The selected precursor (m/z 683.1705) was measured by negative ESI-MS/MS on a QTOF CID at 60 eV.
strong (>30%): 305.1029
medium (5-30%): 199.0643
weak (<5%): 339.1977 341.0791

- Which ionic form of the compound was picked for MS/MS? [2M-H]-
- Exact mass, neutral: 342.0884
- Predicted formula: C17H15ClN4O2
- Annotated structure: Cc1nc(-c2cccc(NC(=O)Cc3ccc(O)cc3Cl)c2)n[nH]1
